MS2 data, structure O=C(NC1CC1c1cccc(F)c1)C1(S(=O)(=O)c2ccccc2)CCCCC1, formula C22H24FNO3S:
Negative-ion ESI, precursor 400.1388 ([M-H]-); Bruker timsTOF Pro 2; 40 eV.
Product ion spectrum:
141.002 (100)
226.104 (60)
147.048 (51)
121.046 (38)
223.080 (25)
92.051 (19)
95.031 (18)
133.045 (14)
101.040 (11)
77.040 (9)
63.963 (7)
210.074 (6)
Ion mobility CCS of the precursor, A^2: 192.2
